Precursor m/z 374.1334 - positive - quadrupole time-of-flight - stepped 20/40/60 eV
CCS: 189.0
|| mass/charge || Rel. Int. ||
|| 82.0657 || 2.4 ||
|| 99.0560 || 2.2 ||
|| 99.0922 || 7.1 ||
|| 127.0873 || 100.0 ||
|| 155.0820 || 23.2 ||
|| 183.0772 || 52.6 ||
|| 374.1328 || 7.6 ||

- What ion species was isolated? [M+H]+
- What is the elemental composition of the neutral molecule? C16H18F3N3O4
- Structure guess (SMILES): CCN1CCN(CC(=O)Nc2cccc(OCC(F)(F)F)c2)C(=O)C1=O
